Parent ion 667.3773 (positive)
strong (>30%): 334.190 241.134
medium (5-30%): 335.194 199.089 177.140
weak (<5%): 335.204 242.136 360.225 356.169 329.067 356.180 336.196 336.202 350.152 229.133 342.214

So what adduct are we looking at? [2M+H]+. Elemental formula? C21H23N3O. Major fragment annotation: 334.190 C21H24N3O+; 241.134 C15H17N2O+; 177.140 C11H17N2+. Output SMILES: c1[nH]c2ccccc2c1CC(=O)N1CCC(Nc2ccccc2)CC1. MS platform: Bruker timsTOF Pro 2. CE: 40 eV.
